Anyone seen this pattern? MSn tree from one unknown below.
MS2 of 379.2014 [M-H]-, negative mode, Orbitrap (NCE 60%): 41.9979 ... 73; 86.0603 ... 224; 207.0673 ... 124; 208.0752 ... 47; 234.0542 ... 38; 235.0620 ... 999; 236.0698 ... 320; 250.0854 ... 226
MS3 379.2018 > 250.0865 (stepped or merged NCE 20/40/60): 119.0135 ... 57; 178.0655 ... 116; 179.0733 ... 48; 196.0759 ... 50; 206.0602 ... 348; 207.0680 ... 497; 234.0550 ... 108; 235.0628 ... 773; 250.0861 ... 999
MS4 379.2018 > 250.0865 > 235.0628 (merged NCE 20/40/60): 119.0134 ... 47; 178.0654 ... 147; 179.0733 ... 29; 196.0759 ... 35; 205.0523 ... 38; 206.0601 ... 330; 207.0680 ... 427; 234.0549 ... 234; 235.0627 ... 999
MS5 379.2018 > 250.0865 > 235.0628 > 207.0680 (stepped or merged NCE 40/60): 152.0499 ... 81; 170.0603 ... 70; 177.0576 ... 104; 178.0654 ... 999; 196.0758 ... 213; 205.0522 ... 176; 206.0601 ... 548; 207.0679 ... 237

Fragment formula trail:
C23H27N2O3- -(C7H15NO)-> C16H12NO2- -(CH3)-> C15H9NO2- -(CO)-> C14H9NO-
Formula: C23H28N2O3
Smiles: CC(C)C(=O)NCC(c1ccc(OCC)c(OC)c1)c1c[nH]c2ccccc12
